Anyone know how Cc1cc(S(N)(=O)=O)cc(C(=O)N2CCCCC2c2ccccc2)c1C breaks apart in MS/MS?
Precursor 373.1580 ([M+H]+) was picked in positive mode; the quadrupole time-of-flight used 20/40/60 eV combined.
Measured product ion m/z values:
pk 77.0392 2 "C6H5+"
pk 91.0551 8 "C7H7+"
pk 93.0706 4 "C7H9+"
pk 103.0550 6 "C8H7+"
pk 120.0815 11 "C8H10N+"
pk 121.0657 5
pk 184.0435 9 "C8H10NO2S+"
pk 212.0387 100 "C9H10NO3S+"
pk 373.1590 36 "C20H25N2O3S+"
Ion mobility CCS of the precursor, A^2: 191.4
